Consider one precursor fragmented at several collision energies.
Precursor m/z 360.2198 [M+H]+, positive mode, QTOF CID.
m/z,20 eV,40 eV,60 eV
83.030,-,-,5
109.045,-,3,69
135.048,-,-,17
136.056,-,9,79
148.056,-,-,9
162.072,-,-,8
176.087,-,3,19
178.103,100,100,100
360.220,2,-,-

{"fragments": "178.103 C11H13FN+; 176.087 C11H11FN+; 136.056 C8H7FN+; 135.048 C8H6FN+; 109.045 C7H6F+", "formula": "C19H26FN5O", "smiles": "OC1CC(c2nnc[nH]2)CC1CNCc1c(F)cccc1N1CCCC1"}
